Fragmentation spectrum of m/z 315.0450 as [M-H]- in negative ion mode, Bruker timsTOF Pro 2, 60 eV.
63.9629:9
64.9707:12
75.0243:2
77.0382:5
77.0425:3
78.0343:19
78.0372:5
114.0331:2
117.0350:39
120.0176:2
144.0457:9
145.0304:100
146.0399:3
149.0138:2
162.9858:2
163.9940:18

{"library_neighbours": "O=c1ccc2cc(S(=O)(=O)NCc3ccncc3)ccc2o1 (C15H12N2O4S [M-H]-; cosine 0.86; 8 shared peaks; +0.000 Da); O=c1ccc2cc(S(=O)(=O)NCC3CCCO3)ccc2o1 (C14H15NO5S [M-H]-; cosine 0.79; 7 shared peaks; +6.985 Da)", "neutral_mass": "316.0518", "candidate_formulas": "C9H11F3N2O7 (+1.4 ppm), C15H12N2O4S (+1.6 ppm), C18H11F3S (-3.4 ppm), C21H7F3 (+7.3 ppm); 79 CHNOPSFCl formulas within 10 ppm", "formula": "C15H12N2O4S", "precursor_ion": "C15H11N2O4S-", "fragments": "163.9940 C8H4O2S-; 145.0304 C9H5O2-; 117.0350 C8H5O-; 78.0343 C5H4N-; 64.9707 HO2S-", "name": "2-oxo-N-[(pyridin-3-yl)methyl]-2H-chromene-6-sulfonamide", "smiles": "O=c1ccc2cc(S(=O)(=O)NCc3cccnc3)ccc2o1"}
